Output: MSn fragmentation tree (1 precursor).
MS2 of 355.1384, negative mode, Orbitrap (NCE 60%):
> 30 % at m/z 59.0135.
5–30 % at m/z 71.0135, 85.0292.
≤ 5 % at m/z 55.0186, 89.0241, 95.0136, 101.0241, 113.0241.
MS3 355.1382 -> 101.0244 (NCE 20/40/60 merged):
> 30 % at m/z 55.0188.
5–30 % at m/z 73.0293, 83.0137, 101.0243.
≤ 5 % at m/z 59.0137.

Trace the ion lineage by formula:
C17H23O8- -(C13H18O5)-> C4H5O3-
- Precursor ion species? [M-H]-
- MolecularFormula: C17H24O8
- Molecule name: (3R)-5-phenyl-3-[(2R,3R,4S,5S,6R)-3,4,5-trihydroxy-6-(hydroxymethyl)oxan-2-yl]oxypentanoic acid
- Write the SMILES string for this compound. OCC1OC(OC(CCc2ccccc2)CC(=O)O)C(O)C(O)C1O
